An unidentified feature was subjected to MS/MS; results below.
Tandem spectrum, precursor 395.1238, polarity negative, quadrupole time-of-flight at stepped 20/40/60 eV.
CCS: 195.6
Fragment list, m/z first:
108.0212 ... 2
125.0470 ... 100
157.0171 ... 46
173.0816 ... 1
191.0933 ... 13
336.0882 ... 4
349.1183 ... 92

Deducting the [M+HCOO]- adduct from the precursor gives 395.1238 - 44.9982 = 350.1256 Da.
Of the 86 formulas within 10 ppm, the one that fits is C15H19ClN6O2 (-0.6 ppm, RDBE 9).
The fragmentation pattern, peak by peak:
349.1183 C15H18ClN6O2-, loss of formic acid from the adduct (CH2O2)
191.0933 C9H11N4O-, loss of C7H9ClN2O3
157.0171 C6H6ClN2O-, loss of C10H14N4O3
125.0470 C4H5N4O-, loss of C12H15ClN2O3
Substructure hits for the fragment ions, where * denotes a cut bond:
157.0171 *N(*)C(=O)c1cc(Cl)cn1C
125.0470 *n1cnc(C(N)=O)c1N
The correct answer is 5-amino-1-[1-(4-chloro-1-methyl-1H-pyrrole-2-carbonyl)piperidin-4-yl]-1H-imidazole-4-carboxamide, C15H19ClN6O2, SMILES Cn1cc(Cl)cc1C(=O)N1CCC(n2cnc(C(N)=O)c2N)CC1.
